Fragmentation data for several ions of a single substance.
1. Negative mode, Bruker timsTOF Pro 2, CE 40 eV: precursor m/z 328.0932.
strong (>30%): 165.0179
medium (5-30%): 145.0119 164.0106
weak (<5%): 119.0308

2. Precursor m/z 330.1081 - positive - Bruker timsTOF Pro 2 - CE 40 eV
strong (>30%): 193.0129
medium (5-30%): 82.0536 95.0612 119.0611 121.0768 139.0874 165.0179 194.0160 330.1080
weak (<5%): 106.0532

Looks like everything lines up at 329.1005 from 328.0932 as [M-H]-, 329.1008 from 330.1081 as [M+H]+ neutral.
FORMULA: C17H16FN3OS
FRAGMENTS: from the [M+H]+ precursor, 193.0129 C10H6FOS+, 165.0179 C9H6FS+, 82.0536 C4H6N2+
SMILES: Cc1c(C(=O)NC2CCc3nccn3C2)sc2cccc(F)c12
NAME: 4-fluoro-N-{5H,6H,7H,8H-imidazo[1,2-a]pyridin-6-yl}-3-methyl-1-benzothiophene-2-carboxamide
